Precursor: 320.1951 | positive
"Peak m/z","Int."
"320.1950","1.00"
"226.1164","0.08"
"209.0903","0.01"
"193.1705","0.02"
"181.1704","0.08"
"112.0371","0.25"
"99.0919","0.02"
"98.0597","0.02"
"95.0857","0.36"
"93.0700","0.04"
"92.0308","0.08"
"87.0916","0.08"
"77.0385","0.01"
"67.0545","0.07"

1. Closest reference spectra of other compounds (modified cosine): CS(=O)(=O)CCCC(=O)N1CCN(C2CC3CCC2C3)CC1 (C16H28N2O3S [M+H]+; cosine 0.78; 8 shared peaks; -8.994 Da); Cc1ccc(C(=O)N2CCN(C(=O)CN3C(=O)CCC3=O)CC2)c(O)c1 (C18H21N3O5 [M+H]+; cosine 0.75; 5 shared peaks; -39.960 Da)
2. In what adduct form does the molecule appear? [M+H]+
3. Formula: C15H24F3N3O
4. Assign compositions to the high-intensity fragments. 112.0371 C3H5F3N+; 95.0857 C7H11+; 87.0916 C4H11N2+
5. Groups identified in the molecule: amide; secondary amine; tertiary amine; piperazine; trifluoromethyl
6. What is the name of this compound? 1-(4-{bicyclo[2.2.1]heptan-2-yl}piperazin-1-yl)-2-[(2,2,2-trifluoroethyl)amino]ethan-1-one
7. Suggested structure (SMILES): O=C(CNCC(F)(F)F)N1CCN(C2CC3CCC2C3)CC1
8. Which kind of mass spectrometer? Bruker timsTOF Pro 2
9. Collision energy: 20/40/60 eV combined
10. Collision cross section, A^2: 170.5
